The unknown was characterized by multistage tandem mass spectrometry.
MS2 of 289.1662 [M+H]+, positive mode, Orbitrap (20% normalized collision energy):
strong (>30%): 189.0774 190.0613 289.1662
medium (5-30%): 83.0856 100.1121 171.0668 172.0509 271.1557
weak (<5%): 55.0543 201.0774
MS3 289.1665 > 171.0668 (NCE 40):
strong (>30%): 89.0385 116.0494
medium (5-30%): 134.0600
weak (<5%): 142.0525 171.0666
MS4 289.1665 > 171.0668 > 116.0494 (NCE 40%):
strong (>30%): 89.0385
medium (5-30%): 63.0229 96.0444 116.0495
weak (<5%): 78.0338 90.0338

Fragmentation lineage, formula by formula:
C15H21N4O2+ -(C6H14O2)-> C9H7N4+ -(CHN3)-> C8H6N+
FORMULA	C15H20N4O2
SMILES	CCC(C)C(CO)NC(=O)c1cc(-c2ccccn2)n[nH]1
